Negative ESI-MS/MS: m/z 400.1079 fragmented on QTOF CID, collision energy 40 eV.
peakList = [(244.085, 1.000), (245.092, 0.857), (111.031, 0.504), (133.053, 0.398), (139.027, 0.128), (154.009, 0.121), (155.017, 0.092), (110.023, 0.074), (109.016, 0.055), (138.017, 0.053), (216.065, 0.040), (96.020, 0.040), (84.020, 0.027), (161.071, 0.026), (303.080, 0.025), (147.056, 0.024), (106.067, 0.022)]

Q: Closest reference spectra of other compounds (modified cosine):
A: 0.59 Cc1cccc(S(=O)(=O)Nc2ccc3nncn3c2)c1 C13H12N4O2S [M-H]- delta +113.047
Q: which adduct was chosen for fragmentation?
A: [M-H]-
Q: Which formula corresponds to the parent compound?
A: C18H19N5O4S
Q: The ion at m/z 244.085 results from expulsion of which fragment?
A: C7H8O2S
Q: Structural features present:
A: amide; aniline nitrogen; sulfonamide; benzene ring
Q: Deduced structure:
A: Cc1ccc(S(=O)(=O)N(C)c2ccc(C(=O)NCc3n[nH]c(=O)[nH]3)cc2)cc1
